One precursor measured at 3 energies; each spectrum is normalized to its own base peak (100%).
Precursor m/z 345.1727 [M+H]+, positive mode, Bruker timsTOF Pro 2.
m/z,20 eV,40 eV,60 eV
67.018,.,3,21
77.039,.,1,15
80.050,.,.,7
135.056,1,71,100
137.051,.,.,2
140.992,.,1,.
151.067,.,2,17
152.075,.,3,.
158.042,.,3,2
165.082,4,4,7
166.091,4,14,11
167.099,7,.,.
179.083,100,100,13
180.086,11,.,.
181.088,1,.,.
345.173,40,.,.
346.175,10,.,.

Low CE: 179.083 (C9H11N2O2+) most intense. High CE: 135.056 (C7H7N2O+) most intense.
fragments: 179.083 C9H11N2O2+; 166.091 C9H11FN2+; 151.067 C8H8FN2+; 135.056 C7H7N2O+; 77.039 C6H5+
formula: C18H21FN4O2
smiles: CC1Cc2c(C(=O)N3CCN(C)c4cc(F)ccc43)n[nH]c2C(C)O1
